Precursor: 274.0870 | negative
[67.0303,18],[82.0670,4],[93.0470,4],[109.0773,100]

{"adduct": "[M-H]-", "formula": "C10H17N3O4S", "fragments": "109.0773 C6H9N2-; 93.0470 C5H5N2-; 67.0303 C3H3N2-", "groups": "carboxylic acid, sulfonamide, pyrazole", "smiles": "CC(C(=O)O)N(C)S(=O)(=O)c1cnn(C(C)C)c1", "name": "(2S)-2-[N-methyl-1-(propan-2-yl)-1H-pyrazole-4-sulfonamido]propanoic acid", "instrument": "Bruker timsTOF Pro 2", "collision_energy": "60 eV", "ccs": "160.3"}
